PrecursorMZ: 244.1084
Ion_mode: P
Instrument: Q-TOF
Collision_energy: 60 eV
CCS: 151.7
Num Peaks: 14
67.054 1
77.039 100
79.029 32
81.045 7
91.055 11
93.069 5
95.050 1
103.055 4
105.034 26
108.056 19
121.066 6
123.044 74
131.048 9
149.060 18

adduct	[M+H]+
formula	C13H13N3O2
smiles	c1cnc(NCc2ccc3c(c2)OCCO3)nc1
